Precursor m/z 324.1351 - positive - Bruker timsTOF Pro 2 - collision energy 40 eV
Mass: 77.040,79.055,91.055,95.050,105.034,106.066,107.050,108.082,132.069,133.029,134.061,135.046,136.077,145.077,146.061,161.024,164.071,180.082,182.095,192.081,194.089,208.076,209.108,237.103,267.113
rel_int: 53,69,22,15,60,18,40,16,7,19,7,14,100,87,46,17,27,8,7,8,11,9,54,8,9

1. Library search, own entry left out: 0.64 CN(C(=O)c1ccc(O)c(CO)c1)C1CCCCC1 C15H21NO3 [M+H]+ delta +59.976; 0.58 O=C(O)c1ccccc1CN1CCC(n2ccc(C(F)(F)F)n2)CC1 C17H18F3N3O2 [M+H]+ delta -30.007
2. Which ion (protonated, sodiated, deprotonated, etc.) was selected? [M+H]+
3. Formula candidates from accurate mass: C16H22NO4P (-2.5 ppm), C18H17N3O3 (+2.6 ppm), C13H23F2N3S2 (-7.2 ppm); 43 CHNOPSFCl formulas within 10 ppm
4. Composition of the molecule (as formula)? C18H17N3O3
5. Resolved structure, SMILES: CNC(=O)c1cccc(OCc2nc(-c3cccc(C)c3)no2)c1
